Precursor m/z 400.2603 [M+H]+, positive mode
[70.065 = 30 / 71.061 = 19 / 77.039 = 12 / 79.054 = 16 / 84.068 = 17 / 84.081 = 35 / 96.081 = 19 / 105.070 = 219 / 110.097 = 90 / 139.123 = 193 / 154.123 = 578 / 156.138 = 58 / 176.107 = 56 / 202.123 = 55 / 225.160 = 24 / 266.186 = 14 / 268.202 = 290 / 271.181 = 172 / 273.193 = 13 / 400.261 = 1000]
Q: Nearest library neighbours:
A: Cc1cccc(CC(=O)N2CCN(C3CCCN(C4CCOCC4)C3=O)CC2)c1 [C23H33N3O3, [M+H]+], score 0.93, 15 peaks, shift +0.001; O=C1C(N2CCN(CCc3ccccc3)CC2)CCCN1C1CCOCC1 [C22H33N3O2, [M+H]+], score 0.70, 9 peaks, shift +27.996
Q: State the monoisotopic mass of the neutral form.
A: 399.2522
Q: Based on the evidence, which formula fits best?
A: C23H33N3O3
Q: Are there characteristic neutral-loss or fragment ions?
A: 84.081 = tetrahydropyridinium (piperidine type)
Q: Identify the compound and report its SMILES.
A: Cc1ccc(CC(=O)N2CCN(C3CCCN(C4CCOCC4)C3=O)CC2)cc1
Q: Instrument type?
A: Bruker timsTOF Pro 2
Q: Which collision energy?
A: stepped 20/40/60 eV
Q: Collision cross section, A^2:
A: 200.9
